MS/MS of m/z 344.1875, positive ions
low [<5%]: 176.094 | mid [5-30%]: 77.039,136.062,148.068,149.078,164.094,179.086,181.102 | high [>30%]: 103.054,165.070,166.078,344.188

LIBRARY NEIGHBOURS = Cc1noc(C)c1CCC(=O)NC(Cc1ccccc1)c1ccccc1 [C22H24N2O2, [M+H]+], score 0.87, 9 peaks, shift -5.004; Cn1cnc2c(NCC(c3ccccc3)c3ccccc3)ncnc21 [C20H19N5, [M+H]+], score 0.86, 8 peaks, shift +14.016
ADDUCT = [M+H]+
NEUTRAL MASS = 343.1797
CANDIDATE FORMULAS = C14H27F2NO6 (-1.2 ppm), C21H21N5 (+1.5 ppm), C13H25N7O2S (+3.4 ppm); 37 CHNOPSFCl formulas within 10 ppm
FORMULA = C21H21N5
FRAGMENTS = 181.102 C14H13+; 179.086 C14H11+; 166.078 C13H10+; 165.070 C13H9+; 164.094 C7H10N5+; 136.062 C5H6N5+; 103.054 C8H7+; 77.039 C6H5+
SMILES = CCn1cnc2c(NCC(c3ccccc3)c3ccccc3)ncnc21
INSTRUMENT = Bruker timsTOF Pro 2
COLLISION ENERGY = stepped 20/40/60 eV
CCS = 182.8
